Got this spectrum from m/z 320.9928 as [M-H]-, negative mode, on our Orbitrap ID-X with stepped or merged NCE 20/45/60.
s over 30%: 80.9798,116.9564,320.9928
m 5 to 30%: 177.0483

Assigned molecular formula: C14H11ClN2OS2. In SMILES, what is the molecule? CCc1cccc2sc(NC(=O)c3ccc(Cl)s3)nc12.
